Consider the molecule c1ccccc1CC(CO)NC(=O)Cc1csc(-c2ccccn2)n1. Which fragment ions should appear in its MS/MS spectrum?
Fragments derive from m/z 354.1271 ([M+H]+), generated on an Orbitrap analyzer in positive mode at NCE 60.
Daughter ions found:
44.9792[2.3];70.9947[23.4];91.0538[80.3] (C7H7+);105.0444[9.8];105.0695[8.9] (C8H9+);115.0539[2.5] (C9H7+);117.0696[21.4] (C9H9+);175.0322[100.0] (C9H7N2S+);202.0431[19.0] (C10H8N3S+);203.0271[5.7] (C10H7N2OS+)
